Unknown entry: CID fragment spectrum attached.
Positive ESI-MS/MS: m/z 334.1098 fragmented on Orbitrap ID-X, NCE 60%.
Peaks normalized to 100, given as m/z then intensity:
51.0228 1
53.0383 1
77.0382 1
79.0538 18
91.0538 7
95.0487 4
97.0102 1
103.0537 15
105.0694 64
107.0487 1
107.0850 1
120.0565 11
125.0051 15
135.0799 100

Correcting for [M+H]+, the parent compound comes out at 334.1098 - 1.0073 = 333.1025 Da.
formula_candidates=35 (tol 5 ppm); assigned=C17H19NO4S; error=-2.9 ppm; rdbe=9
Peak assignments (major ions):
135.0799 C9H11O+, loss of C8H9NO3S
125.0051 C6H5OS+, loss of C11H15NO3
105.0694 C8H9+, loss of C9H11NO4S
103.0537 C8H7+, loss of C9H13NO4S
79.0538 C6H7+, loss of C11H13NO4S
Fragmentation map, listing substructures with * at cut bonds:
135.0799 *C(C)c1ccc(OC)cc1
125.0051 *C(=O)c1sccc1C
105.0694 *c1ccc(C(*)C)cc1
103.0537 *c1ccc(C(*)C)cc1
The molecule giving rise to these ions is COc1ccc(C(C)NC(=O)COC(=O)c2sccc2C)cc1 (C17H19NO4S).
